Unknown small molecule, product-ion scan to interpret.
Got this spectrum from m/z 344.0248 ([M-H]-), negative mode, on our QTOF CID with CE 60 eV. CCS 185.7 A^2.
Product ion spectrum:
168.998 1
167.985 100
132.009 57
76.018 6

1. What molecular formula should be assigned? C16H9ClFN3O3
2. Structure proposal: O=c1oc2cc(Cl)ccc2n1Cc1nc(-c2ccc(F)cc2)no1
